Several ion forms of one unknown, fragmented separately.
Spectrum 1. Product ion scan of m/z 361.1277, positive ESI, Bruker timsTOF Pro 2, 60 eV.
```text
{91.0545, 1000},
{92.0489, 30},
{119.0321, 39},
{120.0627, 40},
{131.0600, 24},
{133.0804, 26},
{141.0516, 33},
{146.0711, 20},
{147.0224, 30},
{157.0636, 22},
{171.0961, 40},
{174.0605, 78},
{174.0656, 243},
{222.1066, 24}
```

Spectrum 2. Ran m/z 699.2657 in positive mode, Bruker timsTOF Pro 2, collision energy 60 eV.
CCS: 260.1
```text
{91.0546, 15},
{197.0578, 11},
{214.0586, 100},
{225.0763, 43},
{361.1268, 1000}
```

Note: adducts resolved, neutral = 338.1385 from 361.1277 as [M+Na]+, 338.1382 from 699.2657 as [2M+Na]+.
Question: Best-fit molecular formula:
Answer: C18H18N4O3
Question: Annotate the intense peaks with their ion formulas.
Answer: from the [M+Na]+ precursor, 174.0656 C9H8N3O+; 91.0545 C7H7+
Question: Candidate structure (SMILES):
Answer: Cc1cc(C)n2ncc(C(=O)NCC(=O)OCc3ccccc3)c2n1
